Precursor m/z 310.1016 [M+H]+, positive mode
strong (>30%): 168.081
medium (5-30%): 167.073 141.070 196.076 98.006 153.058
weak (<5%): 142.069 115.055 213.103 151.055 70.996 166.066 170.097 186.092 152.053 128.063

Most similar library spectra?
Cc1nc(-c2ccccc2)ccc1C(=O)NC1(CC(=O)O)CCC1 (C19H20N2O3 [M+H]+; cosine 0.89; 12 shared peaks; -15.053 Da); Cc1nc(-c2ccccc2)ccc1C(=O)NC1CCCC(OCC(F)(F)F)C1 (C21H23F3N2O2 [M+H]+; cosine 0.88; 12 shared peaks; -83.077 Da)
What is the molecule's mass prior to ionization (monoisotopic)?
309.0936
Which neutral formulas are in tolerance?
C17H15N3OS (+2.4 ppm), C13H21ClFNO2S (-7.2 ppm), C9H14ClF2N7O (+8.7 ppm); 47 CHNOPSFCl formulas within 10 ppm
Write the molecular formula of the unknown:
C17H15N3OS
Loss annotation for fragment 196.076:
C4H6N2S
Identify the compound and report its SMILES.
Cc1ccc(-c2cncc(C(=O)NCc3cscn3)c2)cc1
MS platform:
Bruker timsTOF Pro 2
Collision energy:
40 eV
CCS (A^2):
181.3
